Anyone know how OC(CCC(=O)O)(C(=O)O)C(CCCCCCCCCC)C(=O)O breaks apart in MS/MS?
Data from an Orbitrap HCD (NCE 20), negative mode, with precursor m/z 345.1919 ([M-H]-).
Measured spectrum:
101.0240; I=90
145.0139; I=999
239.2006; I=170
255.1951; I=85
265.1795; I=303
283.1899; I=169
327.1794; I=244
345.1896; I=873
